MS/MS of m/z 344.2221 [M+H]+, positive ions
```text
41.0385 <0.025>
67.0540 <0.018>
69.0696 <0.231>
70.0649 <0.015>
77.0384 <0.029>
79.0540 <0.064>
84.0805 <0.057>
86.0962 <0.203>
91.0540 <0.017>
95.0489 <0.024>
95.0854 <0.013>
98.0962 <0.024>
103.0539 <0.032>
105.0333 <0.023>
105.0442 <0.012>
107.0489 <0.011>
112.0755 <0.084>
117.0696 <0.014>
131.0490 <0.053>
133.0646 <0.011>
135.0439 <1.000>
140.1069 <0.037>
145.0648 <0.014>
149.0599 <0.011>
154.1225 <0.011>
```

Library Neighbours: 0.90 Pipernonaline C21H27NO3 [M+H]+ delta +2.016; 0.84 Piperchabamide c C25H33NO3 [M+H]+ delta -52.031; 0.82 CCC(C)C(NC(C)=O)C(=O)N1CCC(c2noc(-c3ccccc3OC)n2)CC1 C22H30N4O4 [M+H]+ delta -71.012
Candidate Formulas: C21H29NO3 (+0.2 ppm), C11H27F2N7O3 (+1.4 ppm), C14H29N7OS (-1.8 ppm), C16H30ClN5O (+2.7 ppm); 12 CHNOPSFCl formulas within 5 ppm
Formula: C21H29NO3
Diagnostic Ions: 84.0805 = tetrahydropyridinium (piperidine type); 77.0384 = phenyl
Np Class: Alkaloids > Lysine alkaloids
Smiles: O=C(CCCCCCC=Cc1ccc2c(c1)OCO2)N1CCCCC1
Name: Piperoleine B
Main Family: Piperaceae
Instrument: Orbitrap ID-X
Collision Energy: 60% (normalized)
